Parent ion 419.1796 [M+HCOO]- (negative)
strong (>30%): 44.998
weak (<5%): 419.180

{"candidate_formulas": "C12H27FN4O8 (+0.3 ppm), C24H26N2S (-0.7 ppm), C18H25F3N2O3 (-0.9 ppm), C16H30N4O2S2 (+1.0 ppm), C13H29ClF2N6S (-4.6 ppm); 34 CHNOPSFCl formulas within 5 ppm", "formula": "C18H25F3N2O3", "smiles": "c1cc(CNC(=O)NC(C)CC2CCOC2)ccc1COCC(F)(F)F", "instrument": "Orbitrap ID-X", "collision_energy": "stepped or merged NCE 15/20/60"}
